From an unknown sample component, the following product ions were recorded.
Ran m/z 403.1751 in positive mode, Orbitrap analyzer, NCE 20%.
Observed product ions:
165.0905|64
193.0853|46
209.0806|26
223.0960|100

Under [M+H]+, neutral M equals 403.1751 - 1.0073 = 402.1678 Da.
Accurate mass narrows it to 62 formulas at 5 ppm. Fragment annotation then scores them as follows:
C22H26O7 -0.1 ppm, 100%
C20H28F2O4S +0.5 ppm, 100%
C15H26N6O5S -1.8 ppm, 100%
C19H27FO8 -2.9 ppm, 100%
Rather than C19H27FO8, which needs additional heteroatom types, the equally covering C22H26O7 is selected (-0.1 ppm, RDBE 10).
How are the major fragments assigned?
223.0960 C12H15O4+, loss of C10H12O3
209.0806 C11H13O4+, loss of C11H14O3
193.0853 C11H13O3+, loss of C11H14O4
165.0905 C10H13O2+, loss of C12H14O5
Annotation: COc1cc(C(=O)COCC(=O)c2cc(OC)c(C)cc2OC)c(OC)cc1C, C22H26O7
